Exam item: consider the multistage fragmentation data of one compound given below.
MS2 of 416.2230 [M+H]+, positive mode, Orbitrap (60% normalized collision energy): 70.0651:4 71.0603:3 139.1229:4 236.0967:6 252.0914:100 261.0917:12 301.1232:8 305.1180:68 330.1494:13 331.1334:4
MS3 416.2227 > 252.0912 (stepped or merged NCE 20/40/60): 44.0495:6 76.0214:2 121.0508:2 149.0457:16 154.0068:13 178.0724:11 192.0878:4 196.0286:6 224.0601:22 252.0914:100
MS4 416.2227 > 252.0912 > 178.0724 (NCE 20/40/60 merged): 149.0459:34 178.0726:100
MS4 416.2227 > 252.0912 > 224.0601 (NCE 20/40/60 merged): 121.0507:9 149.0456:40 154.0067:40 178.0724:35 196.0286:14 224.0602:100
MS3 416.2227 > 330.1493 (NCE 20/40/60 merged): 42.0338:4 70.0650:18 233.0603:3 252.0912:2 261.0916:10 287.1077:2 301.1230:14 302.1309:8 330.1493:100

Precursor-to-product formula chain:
C20H30N7OS+ -(C5H10O)-> C15H20N7S+
- Proposed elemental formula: C20H29N7OS
- Give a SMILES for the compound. Cn1cc2c(N3CCSCC3)nc(C(=O)N3CCN(C4CCCC4)CC3)nc2n1
- Identified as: 4-[6-(4-CYCLOPENTYLPIPERAZINE-1-CARBONYL)-2-METHYL-2H-PYRAZOLO[3,4-D]PYRIMIDIN-4-YL]THIOMORPHOLINE
